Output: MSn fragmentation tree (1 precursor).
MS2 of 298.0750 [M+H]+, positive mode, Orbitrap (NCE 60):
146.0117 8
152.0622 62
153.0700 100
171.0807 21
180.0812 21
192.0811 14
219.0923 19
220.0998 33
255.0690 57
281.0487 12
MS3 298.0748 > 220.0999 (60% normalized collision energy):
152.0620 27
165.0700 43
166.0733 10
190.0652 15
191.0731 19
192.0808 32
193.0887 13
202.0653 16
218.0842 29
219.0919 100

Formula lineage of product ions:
C16H13ClN3O+ -(CHClNO)-> C15H12N2+
1. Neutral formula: C16H12ClN3O
2. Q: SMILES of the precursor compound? c1ccccc1-c1cccc(-n2cc(Cl)c(N)nc2=O)c1
